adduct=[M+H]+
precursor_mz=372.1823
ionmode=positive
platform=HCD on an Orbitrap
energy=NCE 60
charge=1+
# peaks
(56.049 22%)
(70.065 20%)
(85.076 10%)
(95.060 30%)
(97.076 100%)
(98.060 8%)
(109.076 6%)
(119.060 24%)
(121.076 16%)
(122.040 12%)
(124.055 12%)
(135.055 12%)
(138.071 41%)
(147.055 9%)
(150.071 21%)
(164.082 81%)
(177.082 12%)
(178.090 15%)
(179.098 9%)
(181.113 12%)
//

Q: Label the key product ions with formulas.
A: 164.082 C8H10N3O+; 138.071 C8H9FN+; 97.076 C5H9N2+
Q: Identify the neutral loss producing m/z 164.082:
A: C11H13FN2O
Q: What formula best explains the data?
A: C19H22FN5O2
Q: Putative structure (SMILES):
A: O=C1NCCCc2nn(CC(=O)N3CCN(c4ccccc4F)CC3)cc21
Q: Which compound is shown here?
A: 2-{2-[4-(2-fluorophenyl)piperazin-1-yl]-2-oxoethyl}-2H,4H,5H,6H,7H,8H-pyrazolo[4,3-c]azepin-4-one
